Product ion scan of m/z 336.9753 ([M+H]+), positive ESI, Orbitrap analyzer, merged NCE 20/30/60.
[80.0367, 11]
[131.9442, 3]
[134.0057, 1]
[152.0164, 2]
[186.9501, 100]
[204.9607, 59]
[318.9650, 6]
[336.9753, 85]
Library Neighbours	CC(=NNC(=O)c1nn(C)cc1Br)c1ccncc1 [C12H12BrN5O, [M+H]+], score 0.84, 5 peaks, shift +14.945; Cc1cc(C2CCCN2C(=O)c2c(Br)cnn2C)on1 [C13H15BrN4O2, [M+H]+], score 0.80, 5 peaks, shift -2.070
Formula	C12H9BrN4OS
Precursor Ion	C12H10BrN4OS+
Smiles	Cn1cc(Br)c(C(=O)Nc2nc3ccccc3s2)n1
